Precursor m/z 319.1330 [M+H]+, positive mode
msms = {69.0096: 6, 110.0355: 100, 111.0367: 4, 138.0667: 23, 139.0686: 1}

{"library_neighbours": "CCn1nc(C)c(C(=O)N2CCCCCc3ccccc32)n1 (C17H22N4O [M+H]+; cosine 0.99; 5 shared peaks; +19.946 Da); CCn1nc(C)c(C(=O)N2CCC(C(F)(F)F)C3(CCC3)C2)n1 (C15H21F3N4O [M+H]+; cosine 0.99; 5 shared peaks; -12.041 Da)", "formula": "C16H19ClN4O", "fragments": "138.0667 C6H8N3O+; 110.0355 C4H4N3O+", "smiles": "CCn1nc(C)c(C(=O)N2CCCCc3cc(Cl)ccc32)n1", "instrument": "Bruker timsTOF Pro 2", "collision_energy": "60 eV", "ccs": "172.1"}
